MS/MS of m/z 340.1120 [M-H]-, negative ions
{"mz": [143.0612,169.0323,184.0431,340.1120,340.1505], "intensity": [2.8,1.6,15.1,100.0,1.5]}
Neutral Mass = 341.1198
Candidate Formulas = C15H23ClF3NS (+0.3 ppm), C10H15N9O5 (-1.0 ppm), C18H19N3O2S (-1.5 ppm), C9H21FN7O2PS (-1.9 ppm), C11H22ClFN5O2P (+2.7 ppm); 33 CHNOPSFCl formulas within 5 ppm
Formula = C18H19N3O2S
Fragments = 184.0431 C8H10NO2S-
Rdbe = 11
Groups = sulfonamide; benzene ring; imidazole
Smiles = N1(S(=O)(=O)c2cc(C)ccc2C)CC(c2nc3ccccc3[nH]2)C1
Instrument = Orbitrap ID-X
Collision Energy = NCE 20
